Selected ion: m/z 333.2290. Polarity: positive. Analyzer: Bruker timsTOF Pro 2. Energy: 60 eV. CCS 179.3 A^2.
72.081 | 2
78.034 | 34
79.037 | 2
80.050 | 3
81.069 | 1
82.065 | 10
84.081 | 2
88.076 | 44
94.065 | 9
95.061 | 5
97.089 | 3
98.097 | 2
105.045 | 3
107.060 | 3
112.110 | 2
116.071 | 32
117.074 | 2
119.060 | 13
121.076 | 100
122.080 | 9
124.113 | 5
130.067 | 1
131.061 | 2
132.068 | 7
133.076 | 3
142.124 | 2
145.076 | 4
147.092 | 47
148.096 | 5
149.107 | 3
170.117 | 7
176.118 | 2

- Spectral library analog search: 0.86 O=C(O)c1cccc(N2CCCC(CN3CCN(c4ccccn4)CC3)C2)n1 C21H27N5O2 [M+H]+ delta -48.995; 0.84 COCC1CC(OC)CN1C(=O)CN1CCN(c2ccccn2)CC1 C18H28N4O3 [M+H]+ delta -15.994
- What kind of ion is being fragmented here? [M+H]+
- Formula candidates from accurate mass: C18H28N4O2 (+1.5 ppm), C16H33N2O3P (-3.5 ppm), C17H33ClN2O2 (-4.0 ppm); 15 CHNOPSFCl formulas within 10 ppm
- Empirical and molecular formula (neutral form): C18H28N4O2
- What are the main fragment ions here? 147.092 C9H11N2+; 121.076 C7H9N2+; 116.071 C5H10NO2+; 88.076 C4H10NO+; 78.034 C5H4N+
- Name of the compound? 2-(3-{[4-(pyridin-2-yl)piperazin-1-yl]methyl}piperidin-1-yl)propanoic acid
- SMILES: CC(C(=O)O)N1CCCC(CN2CCN(c3ccccn3)CC2)C1
